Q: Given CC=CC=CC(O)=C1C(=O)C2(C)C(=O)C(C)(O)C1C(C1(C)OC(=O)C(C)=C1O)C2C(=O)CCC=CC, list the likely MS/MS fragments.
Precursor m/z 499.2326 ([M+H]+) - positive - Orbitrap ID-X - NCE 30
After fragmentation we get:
MZ=67.0541, h=17.6
MZ=69.0697, h=22.3
MZ=95.0489, h=100.0
MZ=203.1063, h=22.2
MZ=241.1221, h=14.3
MZ=257.1172, h=40.2
MZ=259.1330, h=23.0
MZ=353.1751, h=28.4
MZ=367.1530, h=16.9
